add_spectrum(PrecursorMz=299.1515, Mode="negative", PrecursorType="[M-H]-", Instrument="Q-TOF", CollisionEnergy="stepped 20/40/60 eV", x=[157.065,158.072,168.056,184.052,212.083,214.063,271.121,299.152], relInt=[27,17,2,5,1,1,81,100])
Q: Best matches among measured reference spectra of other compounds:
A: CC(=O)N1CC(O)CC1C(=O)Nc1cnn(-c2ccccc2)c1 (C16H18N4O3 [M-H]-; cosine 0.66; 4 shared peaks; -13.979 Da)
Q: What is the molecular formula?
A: C16H20N4O2
Q: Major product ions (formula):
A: 271.121 C14H15N4O2-, 184.052 C10H6N3O-, 158.072 C9H8N3-
Q: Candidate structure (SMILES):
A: c1cc(NC(=O)C2CNCCO2)cc2nc(C3CCC3)[nH]c12
